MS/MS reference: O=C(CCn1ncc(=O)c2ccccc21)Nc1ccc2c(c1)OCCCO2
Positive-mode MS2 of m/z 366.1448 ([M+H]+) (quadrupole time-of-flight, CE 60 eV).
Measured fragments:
77.0390 166
91.0544 103
92.0499 283
104.0496 60
105.0337 101
106.0292 81
106.0654 118
108.0447 75
108.0815 62
124.0397 177
132.0447 999
134.0600 181
136.0396 788
136.0763 196
147.0559 721
150.0555 101
150.0676 73
159.0553 90
164.0709 932
178.0865 386
